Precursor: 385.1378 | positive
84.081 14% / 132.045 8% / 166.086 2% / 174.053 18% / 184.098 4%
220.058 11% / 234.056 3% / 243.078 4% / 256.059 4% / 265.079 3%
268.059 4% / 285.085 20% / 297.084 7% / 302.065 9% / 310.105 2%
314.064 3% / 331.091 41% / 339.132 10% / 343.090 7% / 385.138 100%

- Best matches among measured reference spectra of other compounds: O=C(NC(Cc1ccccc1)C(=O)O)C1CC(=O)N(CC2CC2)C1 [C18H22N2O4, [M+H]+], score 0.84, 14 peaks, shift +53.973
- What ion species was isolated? [M+H]+
- Give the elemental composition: C18H19F3N2O4
- Elemental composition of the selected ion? C18H20F3N2O4+
- Peak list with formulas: 339.132 C17H18F3N2O2+; 331.091 C14H14F3N2O4+; 302.065 C13H11F3NO4+; 285.085 C13H12F3N2O2+; 220.058 C9H9F3NO2+; 174.053 C8H7F3N+; 132.045 C8H6NO+; 84.081 C5H10N+
- Observed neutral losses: CH2O2 (formic acid (or H2O + CO)) to 339.132
- What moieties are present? carboxylic acid; amide; lactam; benzene ring; trifluoromethyl
- Deduced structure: O=C(NC(C(=O)O)c1ccccc1C(F)(F)F)C1CC(=O)N(CC2CC2)C1
- Instrument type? Bruker timsTOF Pro 2
- Collision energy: 20 eV
- Collision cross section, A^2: 187.3
